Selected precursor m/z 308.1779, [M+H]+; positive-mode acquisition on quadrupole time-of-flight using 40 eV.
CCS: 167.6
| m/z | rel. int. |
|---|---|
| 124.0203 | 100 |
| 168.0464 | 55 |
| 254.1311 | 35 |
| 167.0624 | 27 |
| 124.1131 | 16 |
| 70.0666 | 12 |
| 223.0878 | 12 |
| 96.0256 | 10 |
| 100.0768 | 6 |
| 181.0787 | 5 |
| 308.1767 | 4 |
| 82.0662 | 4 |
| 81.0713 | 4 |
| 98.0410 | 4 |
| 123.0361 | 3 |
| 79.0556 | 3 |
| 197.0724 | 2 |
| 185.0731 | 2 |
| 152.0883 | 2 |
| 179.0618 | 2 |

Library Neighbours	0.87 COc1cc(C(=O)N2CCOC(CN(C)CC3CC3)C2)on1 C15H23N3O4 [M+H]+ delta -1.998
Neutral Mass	307.1696
Candidate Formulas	C17H26NO2P (+1.7 ppm), C16H22FN3O2 (+3.3 ppm), C11H23ClFN7 (+6.1 ppm); 19 CHNOPSFCl formulas within 10 ppm
Formula	C16H22FN3O2
Smiles	CN(CC1CC1)CC1CN(C(=O)c2ccncc2F)CCO1
Name	(cyclopropylmethyl)({[4-(3-fluoropyridine-4-carbonyl)morpholin-2-yl]methyl})methylamine
